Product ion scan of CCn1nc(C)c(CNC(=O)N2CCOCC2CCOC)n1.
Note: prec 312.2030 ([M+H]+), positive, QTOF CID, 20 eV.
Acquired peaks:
86.061 [3] (C4H8NO+) / 114.056 [37] (C5H8NO2+) / 114.092 [4] (C6H12NO+) / 118.087 [3] (C5H12NO2+) / 124.088 [41] (C6H10N3+) / 146.119 [100] (C7H16NO2+) / 157.098 [3] (C7H13N2O2+) / 167.094 [5] (C7H11N4O+) / 172.098 [12] (C8H14NO3+) / 280.178 [13] (C13H22N5O2+) / 312.203 [17] (C14H26N5O3+)
CCS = 171.2
